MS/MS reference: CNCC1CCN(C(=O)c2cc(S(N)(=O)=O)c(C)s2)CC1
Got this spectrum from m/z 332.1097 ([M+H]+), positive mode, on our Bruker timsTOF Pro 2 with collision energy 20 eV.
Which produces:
-----
98.097/5
203.979/79
301.068/81
315.083/3
332.110/100
-----
CCS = 194.6
